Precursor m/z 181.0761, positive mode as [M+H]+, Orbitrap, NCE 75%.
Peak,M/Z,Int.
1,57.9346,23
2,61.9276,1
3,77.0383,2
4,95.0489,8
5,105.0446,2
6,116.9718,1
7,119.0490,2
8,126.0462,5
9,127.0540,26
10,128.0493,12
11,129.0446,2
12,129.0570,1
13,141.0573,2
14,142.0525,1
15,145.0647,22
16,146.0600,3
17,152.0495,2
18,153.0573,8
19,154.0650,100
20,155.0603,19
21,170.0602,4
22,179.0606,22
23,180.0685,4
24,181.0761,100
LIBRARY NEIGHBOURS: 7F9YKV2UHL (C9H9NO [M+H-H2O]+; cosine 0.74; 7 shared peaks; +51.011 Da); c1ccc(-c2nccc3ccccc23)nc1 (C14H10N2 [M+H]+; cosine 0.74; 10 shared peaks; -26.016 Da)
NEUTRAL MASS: 180.0687
FORMULA: C12H8N2
CLASS: Organoheterocyclic compounds / Phenanthrolines
NAME: 1,10-phenanthroline
SMILES: c1cnc2c(c1)ccc1cccnc12
